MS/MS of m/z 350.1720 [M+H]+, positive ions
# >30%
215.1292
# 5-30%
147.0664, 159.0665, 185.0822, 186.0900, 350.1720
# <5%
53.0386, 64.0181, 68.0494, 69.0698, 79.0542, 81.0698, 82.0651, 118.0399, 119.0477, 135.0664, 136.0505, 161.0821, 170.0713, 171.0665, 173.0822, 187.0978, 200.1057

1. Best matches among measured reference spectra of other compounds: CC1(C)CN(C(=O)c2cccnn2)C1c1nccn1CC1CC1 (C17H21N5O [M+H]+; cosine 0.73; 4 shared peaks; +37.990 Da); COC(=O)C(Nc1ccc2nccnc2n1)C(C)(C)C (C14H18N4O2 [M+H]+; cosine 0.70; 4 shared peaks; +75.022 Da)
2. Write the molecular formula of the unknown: C18H19N7O
3. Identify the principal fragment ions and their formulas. 215.1292 C12H15N4+; 186.0900 C10H10N4+; 185.0822 C10H9N4+; 159.0665 C8H7N4+; 147.0664 C7H7N4+; 136.0505 C6H6N3O+; 135.0664 C6H7N4+; 79.0542 C6H7+
4. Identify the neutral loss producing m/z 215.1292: C6H5N3O
5. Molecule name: 4-({imidazo[1,2-b]pyridazin-6-yloxy}methyl)-1-{pyrazolo[1,5-a]pyrimidin-5-yl}piperidine
6. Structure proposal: c1cn2nc(OCC3CCN(c4ccn5nccc5n4)CC3)ccc2n1
7. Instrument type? Orbitrap ID-X, MSn scans merged into one pseudo-MS2
8. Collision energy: NCE 15/20/40/60 merged
